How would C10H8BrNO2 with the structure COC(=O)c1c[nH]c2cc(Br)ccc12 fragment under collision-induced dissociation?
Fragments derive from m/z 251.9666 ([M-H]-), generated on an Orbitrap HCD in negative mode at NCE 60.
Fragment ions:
78.918:999 192.952:131 219.939:44 251.966:32
